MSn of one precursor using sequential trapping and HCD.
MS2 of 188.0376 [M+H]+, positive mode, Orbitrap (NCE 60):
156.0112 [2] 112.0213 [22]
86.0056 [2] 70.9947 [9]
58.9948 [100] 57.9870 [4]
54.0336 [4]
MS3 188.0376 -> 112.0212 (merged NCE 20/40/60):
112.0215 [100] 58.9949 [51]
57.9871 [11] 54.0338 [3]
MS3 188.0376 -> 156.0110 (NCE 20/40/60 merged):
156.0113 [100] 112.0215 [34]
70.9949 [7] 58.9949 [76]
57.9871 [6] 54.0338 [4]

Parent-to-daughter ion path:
C7H10NO3S+ -(C2H4O3)-> C5H6NS+
C7H10NO3S+ -(CH4O)-> C6H6NO2S+
Proposed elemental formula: C7H9NO3S
Annotated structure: COC(C)c1ncc(C(=O)O)s1
